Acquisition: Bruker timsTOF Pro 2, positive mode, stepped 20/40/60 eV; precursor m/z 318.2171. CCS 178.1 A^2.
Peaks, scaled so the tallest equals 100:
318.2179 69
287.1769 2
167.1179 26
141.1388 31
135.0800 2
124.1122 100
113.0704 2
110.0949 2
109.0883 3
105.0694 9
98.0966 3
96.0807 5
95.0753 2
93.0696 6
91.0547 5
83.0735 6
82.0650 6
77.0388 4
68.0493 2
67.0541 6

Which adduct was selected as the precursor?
[M+H]+
What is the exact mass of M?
317.2103
Deduce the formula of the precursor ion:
C18H28N3O2+
What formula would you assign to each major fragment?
167.1179 C9H15N2O+; 141.1388 C8H17N2+; 124.1122 C8H14N+; 105.0694 C8H9+; 93.0696 C7H9+; 83.0735 C5H9N+; 82.0650 C5H8N+; 67.0541 C5H7+
Note: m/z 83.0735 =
C5H9N+
Seeing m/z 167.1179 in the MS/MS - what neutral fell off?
C9H13NO
Marker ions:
91.0547 = benzyl/tropylium; 77.0388 = phenyl
What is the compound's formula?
C18H27N3O2
Compute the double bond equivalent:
7
Which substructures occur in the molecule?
alcohol, tertiary amine, urea, benzene ring, piperidine, pyrrolidine
Top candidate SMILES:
CN1C2CCC1CC(NC(=O)NCc1ccc(CCO)cc1)C2
